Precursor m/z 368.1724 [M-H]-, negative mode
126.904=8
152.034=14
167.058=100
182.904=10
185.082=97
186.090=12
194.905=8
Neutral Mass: 369.1801
Candidate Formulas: C15H27F3N3O2P (+1.0 ppm), C19H23N5O3 (-1.1 ppm), C18H27NO7 (+2.5 ppm), C16H29F2NO4S (+3.1 ppm); 26 CHNOPSFCl formulas within 5 ppm
Formula: C19H23N5O3
Precursor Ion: C19H22N5O3-
Class: Organoheterocyclic compounds > Diazanaphthalenes > Benzodiazines
Groups: methoxy, aniline nitrogen, benzene ring, pyrimidine
Smiles: c1(OC)cc(NCc2ccc3nc(N)nc(N)c3c2C)cc(OC)c1OC
Name: trimetrexate
Instrument: Orbitrap ID-X
Collision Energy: NCE 30%
